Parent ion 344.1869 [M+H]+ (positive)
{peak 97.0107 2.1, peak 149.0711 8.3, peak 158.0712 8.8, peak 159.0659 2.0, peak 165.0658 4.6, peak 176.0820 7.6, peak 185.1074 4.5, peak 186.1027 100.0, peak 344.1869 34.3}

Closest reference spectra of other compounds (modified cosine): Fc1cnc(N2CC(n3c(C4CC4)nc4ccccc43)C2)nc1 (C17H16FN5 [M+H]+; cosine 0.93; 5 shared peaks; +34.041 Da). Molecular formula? C18H22FN5O. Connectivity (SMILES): Cc1ccc(NC(=O)Nc2c(C)nc(N3CCCC3)nc2C)cc1F. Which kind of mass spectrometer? Orbitrap ID-X. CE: NCE 30%.
